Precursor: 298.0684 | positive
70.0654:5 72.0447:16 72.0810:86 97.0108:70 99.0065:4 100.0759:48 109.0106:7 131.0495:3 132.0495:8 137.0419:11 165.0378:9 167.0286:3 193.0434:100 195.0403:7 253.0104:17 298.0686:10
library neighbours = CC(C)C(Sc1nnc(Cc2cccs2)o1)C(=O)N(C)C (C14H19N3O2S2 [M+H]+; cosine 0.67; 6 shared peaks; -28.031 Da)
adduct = [M+H]+
candidate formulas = C12H15N3O2S2 (+1.9 ppm), C8H11F3N5O2P (+3.0 ppm), C9H13F6NOS (-3.6 ppm); 52 CHNOPSFCl formulas within 10 ppm
formula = C12H15N3O2S2
fragments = 253.0104 C10H9N2O2S2+, 132.0495 C5H10NOS+, 100.0759 C5H10NO+, 97.0108 C5H5S+, 72.0810 C4H10N+, 72.0447 C3H6NO+, 70.0654 C4H8N+
smiles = CC(Sc1nnc(Cc2cccs2)o1)C(=O)N(C)C
instrument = Bruker timsTOF Pro 2
collision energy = 20/40/60 eV combined
ccs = 167.1
